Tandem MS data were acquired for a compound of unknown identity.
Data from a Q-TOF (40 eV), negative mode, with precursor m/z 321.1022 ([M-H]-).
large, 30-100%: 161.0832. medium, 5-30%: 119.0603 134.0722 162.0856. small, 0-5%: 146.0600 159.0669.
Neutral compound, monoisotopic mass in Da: 322.1100. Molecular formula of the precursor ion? C14H17N4O3S-. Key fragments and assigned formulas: 161.0832 C8H9N4-, 134.0722 C7H8N3-. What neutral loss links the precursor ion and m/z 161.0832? C6H8O3S. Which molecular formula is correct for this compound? C14H18N4O3S. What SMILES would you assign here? Cc1[nH]c2ncnc(NC(=O)CC3CCS(=O)(=O)C3)c2c1C.
